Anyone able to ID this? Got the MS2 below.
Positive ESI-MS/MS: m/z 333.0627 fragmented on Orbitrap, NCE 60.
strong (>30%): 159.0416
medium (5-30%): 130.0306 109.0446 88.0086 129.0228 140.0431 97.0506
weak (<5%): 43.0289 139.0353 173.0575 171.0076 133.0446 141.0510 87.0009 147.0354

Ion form [M+H]+; neutral M computed as 333.0627 - 1.0073 = 332.0554.
Formula: C12H11F3N4O2S, -0.2 ppm, RDBE 8 (one of 47 candidates at 5 ppm).
Formulas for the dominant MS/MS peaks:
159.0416 C8H6F3+, loss of C4H6N4O2S
129.0228 C3H5N4S+, loss of C9H7F3O2
109.0446 C7H6F+, loss of C5H6F2N4O2S
97.0506 C3H5N4+, loss of C9H7F3O2S
Note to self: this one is COC(=O)Nc1nc(SCc2cccc(C(F)(F)F)c2)n[nH]1, C12H11F3N4O2S.
